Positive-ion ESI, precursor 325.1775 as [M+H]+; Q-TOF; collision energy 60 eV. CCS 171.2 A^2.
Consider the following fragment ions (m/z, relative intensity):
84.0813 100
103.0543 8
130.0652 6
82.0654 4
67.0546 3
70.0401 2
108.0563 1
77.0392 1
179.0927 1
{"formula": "C17H20N6O", "smiles": "C1CCC(n2cncn2)CN1C(=O)NCCc1cccc(C#N)c1"}
